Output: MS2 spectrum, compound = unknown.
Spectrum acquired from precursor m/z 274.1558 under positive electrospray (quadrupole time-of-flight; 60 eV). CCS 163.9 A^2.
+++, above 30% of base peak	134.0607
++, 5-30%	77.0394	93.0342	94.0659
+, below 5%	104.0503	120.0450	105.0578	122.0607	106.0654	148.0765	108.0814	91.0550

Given [M+H]+, one obtains M = 274.1558 - 1.0073 = 273.1485 Da.
Only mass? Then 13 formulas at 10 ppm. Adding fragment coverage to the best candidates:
C12H20FN3O3 -1.3 ppm, 19%
C15H19N3O2 +2.9 ppm, 95%
C13H24NO3P -3.1 ppm, 25%
C8H16FN9O +8.6 ppm, 95%
Fragment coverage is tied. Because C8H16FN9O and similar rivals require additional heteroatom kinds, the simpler C15H19N3O2 is chosen (+2.9 ppm; RDBE 8).
Reading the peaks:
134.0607 C8H8NO+, loss of C7H12N2O
122.0607 C7H8NO+, loss of C8H12N2O
120.0450 C7H6NO+, loss of C8H14N2O
105.0578 C7H7N+, loss of C8H13N2O2
104.0503 C7H6N+, loss of C8H14N2O2
94.0659 C6H8N+, loss of C9H12N2O2
93.0342 C6H5O+, loss of C9H15N3O
77.0394 C6H5+, loss of C9H15N3O2; phenyl
Matched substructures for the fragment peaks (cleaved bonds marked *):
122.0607 *Oc1ccccc1N(*)C
120.0450 *Oc1ccccc1N(*)C
105.0578 *c1ccccc1N(*)C
104.0503 *c1ccccc1N(*)C
Assigned: N-[(5-cyclopropyl-1,2,4-oxadiazol-3-yl)methyl]-2-ethoxy-N-methylaniline / C15H19N3O2 / CCOc1ccccc1N(C)Cc1noc(C2CC2)n1
